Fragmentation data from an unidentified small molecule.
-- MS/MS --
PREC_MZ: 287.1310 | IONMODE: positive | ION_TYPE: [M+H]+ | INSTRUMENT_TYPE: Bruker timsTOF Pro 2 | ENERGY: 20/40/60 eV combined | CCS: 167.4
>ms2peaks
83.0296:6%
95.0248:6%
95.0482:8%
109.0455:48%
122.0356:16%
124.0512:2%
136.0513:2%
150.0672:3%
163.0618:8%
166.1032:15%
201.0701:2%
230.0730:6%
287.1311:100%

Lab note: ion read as [M+H]+, so M = 287.1310 - 1.0073 = 286.1237 Da.
Candidates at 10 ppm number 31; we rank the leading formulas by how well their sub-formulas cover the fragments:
C15H15FN4O +2.6 ppm, 95%
C12H16F2N4O2 -1.4 ppm, 93%
C12H19FN4OS -9.2 ppm, 93%
The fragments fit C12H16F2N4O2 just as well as C15H15FN4O, but the true formula is C15H15FN4O (+2.6 ppm, RDBE 10).
Fragments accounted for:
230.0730 C12H9FN3O+, loss of C3H7N
166.1032 C10H13FN+, loss of C5H3N3O
163.0618 C7H7N4O+, loss of C8H9F
122.0356 C5H4N3O+, loss of C10H12FN
109.0455 C7H6F+, loss of C8H10N4O; fluorobenzyl
Structural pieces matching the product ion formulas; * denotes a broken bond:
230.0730 *c1ncncc1C(=O)N(*)Cc1cccc(F)c1
166.1032 *N(Cc1cccc(F)c1)C1CC1
122.0356 *C(=O)c1cncnc1N
109.0455 *Cc1cccc(F)c1
Our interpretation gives 4-amino-N-cyclopropyl-N-[(3-fluorophenyl)methyl]pyrimidine-5-carboxamide (C15H15FN4O): Nc1ncncc1C(=O)N(Cc1cccc(F)c1)C1CC1
